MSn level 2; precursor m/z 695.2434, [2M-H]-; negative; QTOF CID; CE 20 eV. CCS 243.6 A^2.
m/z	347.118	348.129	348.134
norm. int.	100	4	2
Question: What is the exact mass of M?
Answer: 348.1256
Question: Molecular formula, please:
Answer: C16H20N4O3S
Question: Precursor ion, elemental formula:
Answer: C32H39N8O6S2-
